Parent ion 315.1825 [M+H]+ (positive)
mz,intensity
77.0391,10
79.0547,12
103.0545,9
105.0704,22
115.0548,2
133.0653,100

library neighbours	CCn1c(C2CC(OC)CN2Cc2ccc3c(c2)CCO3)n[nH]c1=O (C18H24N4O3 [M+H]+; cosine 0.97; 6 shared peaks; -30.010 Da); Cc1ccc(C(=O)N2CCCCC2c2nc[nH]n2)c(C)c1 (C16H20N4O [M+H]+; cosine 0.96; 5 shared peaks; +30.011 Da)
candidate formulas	C17H22N4O2 (+3.0 ppm), C14H26ClF3N2 (+5.0 ppm), C9H27ClN8S (-5.0 ppm), C11H27ClN4O4 (+10.0 ppm); 28 CHNOPSFCl formulas within 10 ppm
formula	C17H22N4O2
groups	methoxy; tertiary amine; benzene ring; pyrrolidine
smiles	COC1CC(c2nncn2C)N(Cc2ccc3c(c2)CCO3)C1
instrument	Bruker timsTOF Pro 2
collision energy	60 eV
ccs	173.2
